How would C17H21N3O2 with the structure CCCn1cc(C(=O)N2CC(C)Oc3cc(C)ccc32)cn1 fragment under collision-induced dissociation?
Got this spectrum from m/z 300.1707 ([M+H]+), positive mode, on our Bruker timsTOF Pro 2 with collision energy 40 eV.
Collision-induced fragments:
s (over 30%):
95.025 [C4H3N2O+] 137.072 [C7H9N2O+]
m (5 to 30%):
134.061 [C8H8NO+] 162.092 [C10H12NO+]
w (up to 5%):
164.108 [C10H14NO+] 258.125 [C14H16N3O2+]
Ion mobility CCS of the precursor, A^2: 173.8
